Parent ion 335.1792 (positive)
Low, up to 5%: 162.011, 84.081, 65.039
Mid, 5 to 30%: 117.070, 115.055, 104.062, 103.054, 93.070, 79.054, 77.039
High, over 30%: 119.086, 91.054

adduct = [M+H]+
candidate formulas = C18H26N2O2S (+1.3 ppm), C15H24F6O (-3.6 ppm), C11H26F3N4O2P (-7.9 ppm), C8H21F3N8O3 (+9.1 ppm); 39 CHNOPSFCl formulas within 10 ppm
formula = C18H26N2O2S
fragments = 119.086 C9H11+; 117.070 C9H9+; 91.054 C7H7+
rdbe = 7
smiles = CC(=O)NC1CCCN(C(=O)CSCc2cc(C)ccc2C)C1
instrument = Bruker timsTOF Pro 2
collision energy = 60 eV
ccs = 172.9
